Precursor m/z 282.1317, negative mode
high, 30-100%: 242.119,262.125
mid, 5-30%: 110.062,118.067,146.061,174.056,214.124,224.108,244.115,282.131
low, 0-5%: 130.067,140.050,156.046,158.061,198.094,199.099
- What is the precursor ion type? [M-H]-
- Proposed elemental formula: C15H19F2NO2
- Annotate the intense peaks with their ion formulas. 262.125 C15H17FNO2-, 244.115 C15H15FNO-, 242.119 C15H16NO2-, 224.108 C15H14NO-, 214.124 C14H16NO-, 146.061 C9H8NO-, 118.067 C5H9FNO-, 110.062 C6H8NO-
- What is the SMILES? CC(C)(CC(F)F)C(=O)NC1c2ccccc2CC1O
- Which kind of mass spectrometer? Bruker timsTOF Pro 2
- Energy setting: 20/40/60 eV combined
- CCS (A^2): 162.2
